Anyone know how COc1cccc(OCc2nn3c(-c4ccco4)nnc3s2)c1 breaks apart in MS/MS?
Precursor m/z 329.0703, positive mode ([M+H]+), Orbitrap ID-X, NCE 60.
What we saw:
#Mass  Relative intensity
85.9929  0.22
94.0283  1.00
95.0487  0.11
110.9895  0.32
125.0594  0.09
136.0503  0.09
179.0147  0.97
206.0258  0.07
